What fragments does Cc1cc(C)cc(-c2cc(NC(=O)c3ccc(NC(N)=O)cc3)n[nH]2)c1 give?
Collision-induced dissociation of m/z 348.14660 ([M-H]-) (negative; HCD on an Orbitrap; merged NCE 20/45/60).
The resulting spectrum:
348.14621 100
212.08273 97
305.14032 41
186.10347 23
92.05017 16
41.99809 8
129.07085 5
287.12949 4
